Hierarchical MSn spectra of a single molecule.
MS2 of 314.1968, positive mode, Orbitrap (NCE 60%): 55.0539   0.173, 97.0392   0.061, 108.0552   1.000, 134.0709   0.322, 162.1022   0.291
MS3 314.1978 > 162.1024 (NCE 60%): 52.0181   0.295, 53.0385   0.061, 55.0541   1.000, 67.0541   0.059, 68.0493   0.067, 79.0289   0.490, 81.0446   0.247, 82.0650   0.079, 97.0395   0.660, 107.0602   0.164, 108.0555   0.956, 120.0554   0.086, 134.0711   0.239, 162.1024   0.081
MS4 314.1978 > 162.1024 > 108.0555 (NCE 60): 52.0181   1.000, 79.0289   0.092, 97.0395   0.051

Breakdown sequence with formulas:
C17H24N5O+ -(C8H12N2O)-> C9H12N3+ -(C4H6)-> C5H6N3+
1. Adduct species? [M+H]+
2. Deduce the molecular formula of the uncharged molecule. C17H23N5O
3. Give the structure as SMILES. CC(C)(C)c1ccc(OCC2CCN(c3cnccn3)C2)nn1
